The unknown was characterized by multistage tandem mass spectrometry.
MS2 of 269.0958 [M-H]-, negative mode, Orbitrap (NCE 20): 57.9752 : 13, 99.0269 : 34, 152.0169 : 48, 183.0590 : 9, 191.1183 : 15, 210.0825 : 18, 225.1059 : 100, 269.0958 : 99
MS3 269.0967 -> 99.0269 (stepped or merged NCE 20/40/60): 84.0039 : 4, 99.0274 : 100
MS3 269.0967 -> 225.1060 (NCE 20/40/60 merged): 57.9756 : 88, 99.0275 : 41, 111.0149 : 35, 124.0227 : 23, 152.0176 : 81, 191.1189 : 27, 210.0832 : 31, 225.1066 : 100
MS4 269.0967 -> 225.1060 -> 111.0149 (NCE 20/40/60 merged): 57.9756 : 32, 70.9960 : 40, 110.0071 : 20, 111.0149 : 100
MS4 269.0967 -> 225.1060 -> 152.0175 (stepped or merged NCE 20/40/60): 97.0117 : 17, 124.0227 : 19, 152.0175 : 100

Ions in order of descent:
C12H17N2O3S- -(CO2)-> C11H17N2OS- -(C6H12NO)-> C5H5NS-
C12H17N2O3S- -(CO2)-> C11H17N2OS- -(C4H11N)-> C7H6NOS-
FORMULA	C12H18N2O3S
SMILES	CCCN(CC(=O)O)C(=O)c1ncsc1C(C)C
